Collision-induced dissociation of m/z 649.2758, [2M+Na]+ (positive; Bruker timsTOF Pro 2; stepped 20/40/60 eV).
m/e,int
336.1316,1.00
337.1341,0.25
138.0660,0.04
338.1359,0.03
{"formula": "C17H19N3O3", "fragments": "336.1316 C17H19N3NaO3+", "smiles": "CCCNc1ccccc1NC(=O)c1ccc(C(=O)OC)nc1"}
